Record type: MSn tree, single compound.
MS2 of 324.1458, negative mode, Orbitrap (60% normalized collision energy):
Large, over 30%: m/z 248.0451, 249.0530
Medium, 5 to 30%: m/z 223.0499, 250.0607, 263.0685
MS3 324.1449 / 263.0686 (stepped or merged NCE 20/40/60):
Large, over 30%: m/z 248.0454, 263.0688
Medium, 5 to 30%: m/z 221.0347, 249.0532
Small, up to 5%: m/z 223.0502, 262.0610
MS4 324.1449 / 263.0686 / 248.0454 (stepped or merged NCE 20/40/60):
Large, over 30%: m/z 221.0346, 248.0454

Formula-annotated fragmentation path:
C17H18N5O2-, minus C2H9N2 gives C15H9N3O2-, minus CH3 gives C14H6N3O2-
adduct: [M-H]-
formula: C17H19N5O2
smiles: c12c(NCCN)ccc(NCCN)c1C(=O)c1cnccc1C2=O
name: Pixantrone
